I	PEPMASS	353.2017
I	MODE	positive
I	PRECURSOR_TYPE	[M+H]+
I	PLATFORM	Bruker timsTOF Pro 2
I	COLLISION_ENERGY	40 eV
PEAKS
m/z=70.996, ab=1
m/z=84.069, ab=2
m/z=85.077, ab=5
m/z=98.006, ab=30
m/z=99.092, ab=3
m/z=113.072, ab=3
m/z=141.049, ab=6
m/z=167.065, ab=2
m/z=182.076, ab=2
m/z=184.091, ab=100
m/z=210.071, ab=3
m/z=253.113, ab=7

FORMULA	C17H28N4O2S
SMILES	O=C(NCCOC1CCCCC1)N1CCN(Cc2cscn2)CC1
